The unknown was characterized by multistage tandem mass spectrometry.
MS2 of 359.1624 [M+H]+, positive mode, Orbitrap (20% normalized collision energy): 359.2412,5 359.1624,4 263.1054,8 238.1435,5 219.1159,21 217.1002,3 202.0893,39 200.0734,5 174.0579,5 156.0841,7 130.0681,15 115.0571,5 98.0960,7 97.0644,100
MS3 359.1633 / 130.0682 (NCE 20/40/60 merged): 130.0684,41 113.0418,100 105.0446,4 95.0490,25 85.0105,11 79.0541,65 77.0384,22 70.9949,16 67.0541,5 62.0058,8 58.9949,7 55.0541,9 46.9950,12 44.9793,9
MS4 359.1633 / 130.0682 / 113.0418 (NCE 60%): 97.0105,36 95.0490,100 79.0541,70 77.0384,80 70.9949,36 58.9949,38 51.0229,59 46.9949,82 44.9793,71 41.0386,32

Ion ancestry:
C16H27N2O5S+, minus C10H15NO5 gives C6H12NS+, minus H3N gives C6H9S+
Composition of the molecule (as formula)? C16H26N2O5S
Connectivity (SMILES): CC1(C)CC1C(=O)NC(=CCCCCSCC(N)C(=O)O)C(=O)O
Name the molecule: Cilastatin
